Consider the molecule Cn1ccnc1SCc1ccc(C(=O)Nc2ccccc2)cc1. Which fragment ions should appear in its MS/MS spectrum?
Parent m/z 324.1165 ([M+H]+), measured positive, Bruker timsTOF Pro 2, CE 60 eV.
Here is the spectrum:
77.0390,28
89.0390,391
90.0466,999
107.0494,20
114.0248,40
118.0418,286
153.0698,25
155.0860,69
165.0704,54
166.0693,32
167.0739,184
180.0811,102
182.0967,143
CCS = 180.0
